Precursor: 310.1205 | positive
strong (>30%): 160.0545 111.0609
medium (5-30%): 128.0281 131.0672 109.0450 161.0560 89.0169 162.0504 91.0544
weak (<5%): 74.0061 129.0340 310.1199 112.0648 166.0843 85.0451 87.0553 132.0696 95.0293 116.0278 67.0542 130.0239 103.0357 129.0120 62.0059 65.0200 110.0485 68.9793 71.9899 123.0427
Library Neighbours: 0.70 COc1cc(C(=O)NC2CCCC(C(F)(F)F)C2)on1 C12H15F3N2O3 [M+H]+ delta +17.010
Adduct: [M+H]+
Formula: C12H18F3N3OS
Smiles: s1c(COC)nnc1N(C)C1CCC(C(F)(F)F)CC1
Instrument: Bruker timsTOF Pro 2
Collision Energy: 40 eV
Ccs: 167.5
